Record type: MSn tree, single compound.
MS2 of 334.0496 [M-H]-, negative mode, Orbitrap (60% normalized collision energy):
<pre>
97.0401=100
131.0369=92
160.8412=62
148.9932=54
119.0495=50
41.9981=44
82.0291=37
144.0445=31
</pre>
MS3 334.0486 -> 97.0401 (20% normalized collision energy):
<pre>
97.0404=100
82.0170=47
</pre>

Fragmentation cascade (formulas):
C14H12N3O5S- -(C10H7NO4S)-> C4H5N2O-
Question: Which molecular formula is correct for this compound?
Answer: C14H13N3O5S
Question: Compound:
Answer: isoxicam
Question: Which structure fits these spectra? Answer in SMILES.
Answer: Cc1cc(NC(=O)C2=C(O)c3ccccc3S(=O)(=O)N2C)no1
